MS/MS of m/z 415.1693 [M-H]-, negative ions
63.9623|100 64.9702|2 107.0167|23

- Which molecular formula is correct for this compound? C22H28N2O4S
- Major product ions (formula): 107.0167 C3H7O2S-; 63.9623 O2S-
- Total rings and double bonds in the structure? 10
- Which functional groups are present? amide; aniline nitrogen; sulfonamide; benzene ring
- Structure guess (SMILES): CCCS(=O)(=O)N1CCCc2cc(NC(=O)Cc3ccc(OCC)cc3)ccc21
- Which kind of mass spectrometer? Orbitrap ID-X, MSn scans merged into one pseudo-MS2
- CE: merged NCE 15/20/40/60
